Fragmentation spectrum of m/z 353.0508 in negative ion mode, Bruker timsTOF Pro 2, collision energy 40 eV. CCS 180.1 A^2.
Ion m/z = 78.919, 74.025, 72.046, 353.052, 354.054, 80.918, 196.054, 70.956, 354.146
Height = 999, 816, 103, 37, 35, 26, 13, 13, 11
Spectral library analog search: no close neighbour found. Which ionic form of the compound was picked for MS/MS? [M-H]-. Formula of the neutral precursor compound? C15H19BrN2O3. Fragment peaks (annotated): 78.919 Br-; 74.025 C2H4NO2-; 72.046 C3H6NO-. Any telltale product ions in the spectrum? 78.919 = bromide, 74.025 = glycinate. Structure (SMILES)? Cc1cc(C2CCCN2CC(=O)NCC(=O)O)ccc1Br.
